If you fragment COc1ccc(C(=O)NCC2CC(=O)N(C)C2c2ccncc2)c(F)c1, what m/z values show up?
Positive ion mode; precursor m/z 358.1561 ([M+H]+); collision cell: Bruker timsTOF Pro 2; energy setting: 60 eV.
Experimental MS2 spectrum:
[77.039, 7]; [80.050, 18]; [95.030, 20] [C6H4F+]; [97.046, 4] [C6H6F+]; [105.046, 9]; [110.017, 23]; [110.061, 7]; [117.058, 3]; [130.066, 15]; [132.076, 5]; [147.092, 4]; [153.035, 100] [C8H6FO2+]
